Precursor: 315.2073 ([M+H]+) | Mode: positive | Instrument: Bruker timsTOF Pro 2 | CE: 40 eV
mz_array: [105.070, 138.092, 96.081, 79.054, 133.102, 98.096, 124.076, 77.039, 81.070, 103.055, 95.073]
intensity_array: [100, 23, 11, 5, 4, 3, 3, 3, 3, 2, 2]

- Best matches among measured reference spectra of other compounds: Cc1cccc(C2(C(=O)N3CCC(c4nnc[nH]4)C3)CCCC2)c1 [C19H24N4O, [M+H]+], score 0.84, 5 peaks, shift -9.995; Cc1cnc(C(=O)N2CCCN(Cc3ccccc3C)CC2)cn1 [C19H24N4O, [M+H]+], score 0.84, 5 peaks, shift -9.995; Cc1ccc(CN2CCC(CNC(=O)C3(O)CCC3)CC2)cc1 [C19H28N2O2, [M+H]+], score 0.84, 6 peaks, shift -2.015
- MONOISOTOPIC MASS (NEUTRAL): 314.1994
- Which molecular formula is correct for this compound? C19H26N2O2
- Which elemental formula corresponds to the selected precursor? C19H27N2O2+
- Major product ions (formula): 138.092 C8H12NO+, 133.102 C10H13+, 124.076 C7H10NO+, 105.070 C8H9+, 98.096 C6H12N+, 96.081 C6H10N+, 79.054 C6H7+, 77.039 C6H5+
- If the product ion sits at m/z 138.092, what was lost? C11H15NO
- Canonical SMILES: CCC(C(=O)NC(C)Cc1ccccc1C)c1c(C)noc1C
